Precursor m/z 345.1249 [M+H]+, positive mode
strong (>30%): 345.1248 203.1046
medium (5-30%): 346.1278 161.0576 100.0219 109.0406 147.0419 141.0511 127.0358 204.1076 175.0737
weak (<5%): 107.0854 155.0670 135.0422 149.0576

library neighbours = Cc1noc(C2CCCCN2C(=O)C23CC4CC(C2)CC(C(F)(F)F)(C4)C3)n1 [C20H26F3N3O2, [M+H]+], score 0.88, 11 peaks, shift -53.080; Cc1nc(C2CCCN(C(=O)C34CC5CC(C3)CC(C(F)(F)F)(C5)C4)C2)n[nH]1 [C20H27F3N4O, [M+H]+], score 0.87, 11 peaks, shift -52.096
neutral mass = 344.1170
candidate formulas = C16H19F3N2OS (+1.8 ppm), C15H18F2N2O5 (-2.2 ppm), C15H30Cl2S2 (+3.0 ppm), C9H22FN6O3PS (-5.7 ppm); 81 CHNOPSFCl formulas within 10 ppm
formula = C16H19F3N2OS
precursor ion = C16H20F3N2OS+
smiles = Cc1nscc1C(=O)NC12CC3CC(C1)CC(C(F)(F)F)(C3)C2
instrument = Bruker timsTOF Pro 2
collision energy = stepped 20/40/60 eV
ccs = 183.6
